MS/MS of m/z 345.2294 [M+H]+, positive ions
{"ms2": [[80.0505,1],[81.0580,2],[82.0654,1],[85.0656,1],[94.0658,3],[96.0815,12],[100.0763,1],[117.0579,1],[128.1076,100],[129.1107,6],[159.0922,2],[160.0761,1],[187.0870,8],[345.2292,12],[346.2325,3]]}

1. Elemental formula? C19H28N4O2
2. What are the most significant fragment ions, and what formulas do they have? 187.0870 C11H11N2O+, 128.1076 C7H14NO+, 96.0815 C6H10N+
3. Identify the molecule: {[(2S,4S)-4-methoxy-1-methylpyrrolidin-2-yl]methyl}({[1-(2-methoxyphenyl)-1H-pyrazol-5-yl]methyl})methylamine
4. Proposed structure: COc1ccccc1-n1nccc1CN(C)CC1CC(OC)CN1C
5. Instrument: Bruker timsTOF Pro 2
6. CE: 20/40/60 eV combined
7. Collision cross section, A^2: 175.4
